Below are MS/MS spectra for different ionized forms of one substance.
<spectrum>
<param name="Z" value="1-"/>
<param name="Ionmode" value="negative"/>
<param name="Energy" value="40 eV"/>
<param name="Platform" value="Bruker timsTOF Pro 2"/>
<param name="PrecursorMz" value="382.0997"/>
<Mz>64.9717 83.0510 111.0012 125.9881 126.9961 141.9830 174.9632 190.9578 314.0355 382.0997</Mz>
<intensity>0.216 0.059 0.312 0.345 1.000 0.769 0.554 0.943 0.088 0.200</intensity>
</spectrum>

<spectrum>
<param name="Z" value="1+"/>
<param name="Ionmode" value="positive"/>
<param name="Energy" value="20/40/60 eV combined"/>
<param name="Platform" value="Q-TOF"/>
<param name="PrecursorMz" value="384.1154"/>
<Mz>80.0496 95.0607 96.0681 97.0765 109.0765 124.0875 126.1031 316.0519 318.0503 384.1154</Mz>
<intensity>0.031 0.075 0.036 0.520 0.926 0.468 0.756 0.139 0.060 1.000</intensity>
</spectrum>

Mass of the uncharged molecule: 383.1070 from 382.0997 as [M-H]-; 383.1081 from 384.1154 as [M+H]+.
Which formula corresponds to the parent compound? C17H22ClN3O3S. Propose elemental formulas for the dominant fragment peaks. from the [M+H]+ precursor, 316.0519 C12H15ClN3O3S+; 126.1031 C6H12N3+; 124.0875 C6H10N3+; 109.0765 C6H9N2+; 97.0765 C5H9N2+. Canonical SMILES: C1CCC1COc1ccc(Cl)cc1S(=O)(=O)NCc1cc(C)nn1C.
